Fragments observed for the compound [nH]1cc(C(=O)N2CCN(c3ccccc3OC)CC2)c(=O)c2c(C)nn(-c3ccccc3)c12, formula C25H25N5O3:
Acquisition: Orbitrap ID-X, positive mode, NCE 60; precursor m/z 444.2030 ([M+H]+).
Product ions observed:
strong (>30%): 150.0912 [C9H12NO+] 193.1333 [C11H17N2O+] 251.0926 [C14H11N4O+] 252.0765 [C14H10N3O2+]
medium (5-30%): 118.0649 [C8H8N+] 120.0441 [C7H6NO+] 121.0520 [C7H7NO+] 157.0757 [C10H9N2+] 184.0869 [C11H10N3+] 234.0661 [C14H8N3O+] 270.0872 295.1189 [C16H15N4O2+]
weak (<5%): 44.0495 [C2H6N+] 116.0494 [C8H6N+] 148.0753 [C9H10NO+] 161.0708 [C9H9N2O+] 191.1173 [C11H15N2O+] 196.0864 [C12H10N3+] 224.0822 [C13H10N3O+] 321.1332 [C18H17N4O2+]
